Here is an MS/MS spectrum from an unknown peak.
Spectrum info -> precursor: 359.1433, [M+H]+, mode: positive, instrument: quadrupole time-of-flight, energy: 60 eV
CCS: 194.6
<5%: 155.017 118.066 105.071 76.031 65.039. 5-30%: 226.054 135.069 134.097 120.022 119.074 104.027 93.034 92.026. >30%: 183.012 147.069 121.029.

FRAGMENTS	226.054 C10H12NO3S+, 183.012 C8H7O3S+, 147.069 C9H9NO+, 135.069 C8H9NO+, 134.097 C9H12N+, 119.074 C8H9N+, 118.066 C8H8N+, 104.027 C7H4O+
FORMULA	C19H22N2O3S
RDBE	10
GROUPS	amide, tertiary amine, benzene ring, piperazine
SMILES	CN1CCN(C(=O)c2ccc(S(C)(=O)=O)cc2)C(c2ccccc2)C1
